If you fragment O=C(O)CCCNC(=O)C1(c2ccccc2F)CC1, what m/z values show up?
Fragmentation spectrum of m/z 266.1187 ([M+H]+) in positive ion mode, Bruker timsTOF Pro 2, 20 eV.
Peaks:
LARGE, above 30% of base peak at m/z 135.061 [C9H8F+]; 163.056 [C10H8FO+].
SMALL, below 5% at m/z 86.060 [C4H8NO+]; 266.120 [C14H17FNO3+].
Collision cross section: 157.4
